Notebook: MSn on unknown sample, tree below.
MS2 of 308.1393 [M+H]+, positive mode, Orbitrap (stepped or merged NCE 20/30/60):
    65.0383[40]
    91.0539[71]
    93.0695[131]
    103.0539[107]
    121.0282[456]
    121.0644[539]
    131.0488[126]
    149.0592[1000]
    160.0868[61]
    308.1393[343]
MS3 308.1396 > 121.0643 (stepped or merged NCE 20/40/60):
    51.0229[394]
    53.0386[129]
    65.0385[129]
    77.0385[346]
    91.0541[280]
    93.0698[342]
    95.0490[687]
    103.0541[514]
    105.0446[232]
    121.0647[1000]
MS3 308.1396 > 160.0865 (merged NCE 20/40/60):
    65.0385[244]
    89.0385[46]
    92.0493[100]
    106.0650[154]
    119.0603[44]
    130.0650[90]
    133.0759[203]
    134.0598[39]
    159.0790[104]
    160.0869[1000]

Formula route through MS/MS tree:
C18H18N3O2+ -(C10H9N3O)-> C8H9O+
C18H18N3O2+ -(C9H8O2)-> C9H10N3+
FORMULA	C18H17N3O2
SMILES	CCOc1ccccc1C(=O)Nc1ccc(-c2ccn[nH]2)cc1
